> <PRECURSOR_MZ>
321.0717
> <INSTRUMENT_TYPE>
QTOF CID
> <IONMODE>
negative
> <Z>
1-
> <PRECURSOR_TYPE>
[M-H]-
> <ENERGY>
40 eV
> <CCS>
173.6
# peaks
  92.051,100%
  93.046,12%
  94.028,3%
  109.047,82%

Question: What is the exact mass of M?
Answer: 322.0787
Question: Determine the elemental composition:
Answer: C15H15FN2O3S
Question: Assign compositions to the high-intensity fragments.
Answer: 109.047 C7H6F-
Question: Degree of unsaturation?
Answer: 9
Question: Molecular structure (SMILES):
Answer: O=C(CS(=O)(=O)c1ccccn1)NCCc1ccc(F)cc1
